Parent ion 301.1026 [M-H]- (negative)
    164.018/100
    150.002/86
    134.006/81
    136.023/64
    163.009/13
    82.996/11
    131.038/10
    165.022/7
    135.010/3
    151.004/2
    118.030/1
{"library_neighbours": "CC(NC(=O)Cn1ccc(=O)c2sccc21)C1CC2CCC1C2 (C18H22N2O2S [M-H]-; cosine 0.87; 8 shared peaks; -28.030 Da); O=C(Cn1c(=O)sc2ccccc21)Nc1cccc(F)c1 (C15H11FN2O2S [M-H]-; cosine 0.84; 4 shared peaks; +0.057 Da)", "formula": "C16H18N2O2S", "precursor_ion": "C16H17N2O2S-", "smiles": "O=C(Cn1ccc(=O)c2sccc21)NC(C1CC1)C1CC1", "name": "N-(dicyclopropylmethyl)-2-{7-oxo-4H,7H-thieno[3,2-b]pyridin-4-yl}acetamide", "instrument": "Bruker timsTOF Pro 2", "collision_energy": "40 eV", "ccs": "171.3"}
